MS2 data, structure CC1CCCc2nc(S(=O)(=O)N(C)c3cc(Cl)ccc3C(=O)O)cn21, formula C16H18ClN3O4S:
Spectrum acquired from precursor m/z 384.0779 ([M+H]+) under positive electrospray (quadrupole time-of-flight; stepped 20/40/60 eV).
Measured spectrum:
96.082 30
135.093 11
138.012 13 C5H4N3S+
151.088 14
168.022 66 C6H6N3OS+
199.055 32
217.065 15
246.044 25
247.052 11
302.107 62
366.068 43 C16H17ClN3O3S+
384.079 100 C16H19ClN3O4S+
Ion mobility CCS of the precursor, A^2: 185.9
